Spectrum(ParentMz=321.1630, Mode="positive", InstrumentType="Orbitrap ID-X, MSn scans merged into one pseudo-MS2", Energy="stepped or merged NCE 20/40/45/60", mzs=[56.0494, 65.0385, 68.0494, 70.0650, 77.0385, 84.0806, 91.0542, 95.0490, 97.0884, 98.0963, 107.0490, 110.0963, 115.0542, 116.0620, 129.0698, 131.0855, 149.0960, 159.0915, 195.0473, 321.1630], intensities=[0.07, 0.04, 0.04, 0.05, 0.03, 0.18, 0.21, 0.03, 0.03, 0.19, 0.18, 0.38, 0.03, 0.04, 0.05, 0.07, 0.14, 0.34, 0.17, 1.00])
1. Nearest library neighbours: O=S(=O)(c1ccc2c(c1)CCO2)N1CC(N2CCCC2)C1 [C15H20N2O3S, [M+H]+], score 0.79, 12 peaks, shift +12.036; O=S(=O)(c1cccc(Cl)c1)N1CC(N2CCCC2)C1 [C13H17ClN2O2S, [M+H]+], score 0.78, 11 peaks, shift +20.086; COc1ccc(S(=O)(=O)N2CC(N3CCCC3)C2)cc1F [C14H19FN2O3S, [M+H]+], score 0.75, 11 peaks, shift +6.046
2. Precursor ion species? [M+H]+
3. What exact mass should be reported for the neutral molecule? 320.1558
4. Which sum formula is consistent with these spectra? C17H24N2O2S
5. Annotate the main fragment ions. 195.0473 C10H11O2S+; 110.0963 C7H12N+; 98.0963 C6H12N+; 91.0542 C7H7+; 84.0806 C5H10N+
6. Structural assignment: O=S(=O)(c1ccc2c(c1)CCCC2)N1CC(N2CCCC2)C1
